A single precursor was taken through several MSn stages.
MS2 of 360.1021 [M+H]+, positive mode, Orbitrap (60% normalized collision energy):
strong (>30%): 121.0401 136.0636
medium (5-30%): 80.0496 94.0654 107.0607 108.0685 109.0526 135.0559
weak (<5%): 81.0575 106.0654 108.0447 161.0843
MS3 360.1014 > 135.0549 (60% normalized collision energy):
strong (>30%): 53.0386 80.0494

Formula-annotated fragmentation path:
C17H18N3O4S+ -(C10H11NO3S)-> C7H7N2O+
Formula	C17H17N3O4S
Smiles	O=C1CCCN1c1ccc(S(=O)(=O)Nc2cnc3c(c2)CCO3)cc1
